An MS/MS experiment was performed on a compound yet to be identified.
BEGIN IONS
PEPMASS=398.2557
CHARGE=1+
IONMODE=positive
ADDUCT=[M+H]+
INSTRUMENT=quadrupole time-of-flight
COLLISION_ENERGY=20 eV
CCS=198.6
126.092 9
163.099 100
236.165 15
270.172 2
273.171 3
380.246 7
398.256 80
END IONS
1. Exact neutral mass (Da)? 397.2478
2. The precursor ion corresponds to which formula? C22H32N5O2+
3. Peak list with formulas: 380.246 C22H30N5O+; 236.165 C14H22NO2+; 163.099 C8H11N4+; 126.092 C7H12NO+
4. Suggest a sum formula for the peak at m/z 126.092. C7H12NO+
5. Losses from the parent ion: H2O (water) to 380.246
6. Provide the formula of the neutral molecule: C22H31N5O2
7. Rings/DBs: 10
8. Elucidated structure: Cc1[nH]c2ncnc(NC(=O)C3CCC(NC(=O)CC4CCCC4)CC3)c2c1C
